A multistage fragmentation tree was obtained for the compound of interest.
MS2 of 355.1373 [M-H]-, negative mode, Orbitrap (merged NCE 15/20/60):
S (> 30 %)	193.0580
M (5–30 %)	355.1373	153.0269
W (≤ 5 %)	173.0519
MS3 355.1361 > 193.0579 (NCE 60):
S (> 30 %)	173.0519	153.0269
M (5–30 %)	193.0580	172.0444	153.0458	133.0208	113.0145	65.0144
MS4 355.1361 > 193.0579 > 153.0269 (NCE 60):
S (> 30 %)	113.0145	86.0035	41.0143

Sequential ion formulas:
C19H17F2N4O- -(C9H10N2O)-> C10H7F2N2- -(C3H4)-> C7H3F2N2-
Q: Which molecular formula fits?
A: C19H18F2N4O
Q: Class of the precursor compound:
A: Haloquinolines
Q: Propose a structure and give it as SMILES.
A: Cc1cc(NC(=O)Nc2ccc(N(C)C)cc2)c2cc(F)cc(F)c2n1
